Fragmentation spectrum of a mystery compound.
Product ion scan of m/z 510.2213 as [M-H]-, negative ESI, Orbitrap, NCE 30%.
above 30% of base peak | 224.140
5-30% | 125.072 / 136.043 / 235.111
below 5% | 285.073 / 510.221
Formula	C23H37N5O4S2
Smiles	CCNCCS(=O)(=O)NCC1(c2ccccc2)SC(NC(=O)C(C)(C)C)=NN1C(=O)C(C)(C)C
Name	Litronesib
